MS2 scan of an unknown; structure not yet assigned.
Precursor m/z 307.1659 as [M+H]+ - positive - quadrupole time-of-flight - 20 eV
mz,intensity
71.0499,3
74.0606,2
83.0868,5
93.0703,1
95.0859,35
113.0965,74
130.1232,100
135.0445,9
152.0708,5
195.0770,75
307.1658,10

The [M+H]+ assignment implies a neutral mass of 307.1659 - 1.0073 = 306.1586 Da.
10 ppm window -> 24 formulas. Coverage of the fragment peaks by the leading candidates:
C9H22N8O2S -0.1 ppm, 94%
C16H22N2O4 +2.2 ppm, 97%
C14H24F2N2OS +2.9 ppm, 93%
C11H23ClN6O2 +5.0 ppm, 93%
We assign C16H22N2O4, which fits the MS/MS peaks best (+2.2 ppm; RDBE = 7).
Consistent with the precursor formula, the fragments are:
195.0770 C9H11N2O3+, loss of C7H12O
152.0708 C8H10NO2+, loss of C8H13NO2
135.0445 C8H7O2+, loss of C8H16N2O2
130.1232 C7H16NO+, loss of C9H7NO3
113.0965 C7H13O+, loss of C9H10N2O3
95.0859 C7H11+, loss of C9H12N2O4
83.0868 C6H11+, loss of C10H12N2O4
Product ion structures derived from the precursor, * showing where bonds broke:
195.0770 *NC(=O)NCc1ccc(C(=O)O)cc1
152.0708 *NCc1ccc(C(=O)O)cc1
135.0445 *Cc1ccc(C(=O)O)cc1
130.1232 *NC1CCOC(CC)C1
Result: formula C16H22N2O4, SMILES CCC1CC(NC(=O)NCc2ccc(C(=O)O)cc2)CCO1
